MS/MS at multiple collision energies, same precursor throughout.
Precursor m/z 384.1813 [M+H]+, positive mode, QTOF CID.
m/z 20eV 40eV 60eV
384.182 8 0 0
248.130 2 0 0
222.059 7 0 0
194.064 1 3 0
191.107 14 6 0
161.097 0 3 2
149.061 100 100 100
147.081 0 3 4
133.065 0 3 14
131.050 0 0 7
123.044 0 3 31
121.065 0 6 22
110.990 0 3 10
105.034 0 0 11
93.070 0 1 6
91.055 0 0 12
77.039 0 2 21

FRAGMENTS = 191.107 C12H15O2+; 149.061 C9H9O2+; 133.065 C9H9O+; 123.044 C7H7O2+; 121.065 C8H9O+; 105.034 C7H5O+; 91.055 C7H7+; 77.039 C6H5+
FORMULA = C22H25NO5
SMILES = COc1ccc(C2(C(=O)NCc3ccc4c(c3)OCCO4)CCOCC2)cc1
